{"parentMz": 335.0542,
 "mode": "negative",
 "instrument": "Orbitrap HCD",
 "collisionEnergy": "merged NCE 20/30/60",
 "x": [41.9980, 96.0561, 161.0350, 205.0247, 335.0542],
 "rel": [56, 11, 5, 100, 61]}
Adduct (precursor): [M-H]-. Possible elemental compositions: C9H22Cl2N4OS2 (+0.8 ppm), C11H17Cl2F3N2O2 (-1.3 ppm), C14H13ClN4O4 (-3.1 ppm), C11H16N2O8S (-3.7 ppm); 55 CHNOPSFCl formulas within 5 ppm. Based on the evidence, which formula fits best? C14H13ClN4O4. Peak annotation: 205.0247 C9H5N2O4-; 161.0350 C8H5N2O2-; 41.9980 CNO-. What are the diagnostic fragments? 41.9980 = cyanate. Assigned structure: Cc1nn(C)c(C(=O)NNC(=O)c2ccc3c(c2)OCO3)c1Cl. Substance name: N'-(1,3-benzodioxol-5-ylcarbonyl)-4-chloro-1,3-dimethyl-1H-pyrazole-5-carbohydrazide.
